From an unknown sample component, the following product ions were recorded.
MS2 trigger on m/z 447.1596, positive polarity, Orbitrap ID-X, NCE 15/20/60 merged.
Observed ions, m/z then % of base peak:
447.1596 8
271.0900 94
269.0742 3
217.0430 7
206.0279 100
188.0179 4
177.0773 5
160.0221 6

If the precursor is [M+H]+, then M = 447.1596 - 1.0073 = 446.1523 Da.
126 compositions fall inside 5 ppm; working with C23H22N6O2S (-0.4 ppm; RDBE 16).
Interpretation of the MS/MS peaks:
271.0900 C15H15N2OS+, loss of C8H8N4O
217.0430 C11H9N2OS+, loss of C12H14N4O
188.0179 C10H6NOS+, loss of C13H17N5O
177.0773 C8H9N4O+, loss of C15H14N2OS
160.0221 C9H6NS+, loss of C14H17N5O2
Fragments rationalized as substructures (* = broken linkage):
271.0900 *C1CCN(C(=O)c2nc(-c3ccccc3)cs2)CC1
188.0179 *C(=O)c1nc(-c2ccccc2)cs1
177.0773 *Oc1ncc(-c2cnn(C)c2)cn1
160.0221 *c1nc(-c2ccccc2)cs1
In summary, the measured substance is Cn1cc(-c2cnc(OC3CCN(C(=O)c4nc(-c5ccccc5)cs4)CC3)nc2)cn1, of composition C23H22N6O2S.
